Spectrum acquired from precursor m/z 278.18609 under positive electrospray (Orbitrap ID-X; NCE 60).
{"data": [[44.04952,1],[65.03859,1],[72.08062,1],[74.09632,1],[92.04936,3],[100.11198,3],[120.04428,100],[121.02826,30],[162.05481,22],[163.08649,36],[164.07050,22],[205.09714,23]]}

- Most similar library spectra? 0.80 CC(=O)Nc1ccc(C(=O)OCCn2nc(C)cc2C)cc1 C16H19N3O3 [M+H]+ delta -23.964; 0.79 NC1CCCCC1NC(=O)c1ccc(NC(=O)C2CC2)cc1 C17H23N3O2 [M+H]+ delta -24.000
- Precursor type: [M+H]+
- Neutral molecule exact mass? 277.1790
- Which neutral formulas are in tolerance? C15H23N3O2 (-0.8 ppm), C10H24ClN7 (+2.3 ppm), C8H23N9S (-3.2 ppm), C8H20FN9O (+4.8 ppm), C12H24FN3O3 (-4.9 ppm)
- Formula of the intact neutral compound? C15H23N3O2
- Characteristic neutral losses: C4H11N (diethylamine) to 205.09714
- Chemical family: Benzene and substituted derivatives / Benzoic acids and derivatives
- Top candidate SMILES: CCN(CC)CCNC(=O)c1ccc(NC(C)=O)cc1
- Any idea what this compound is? N-Acetylprocainamide
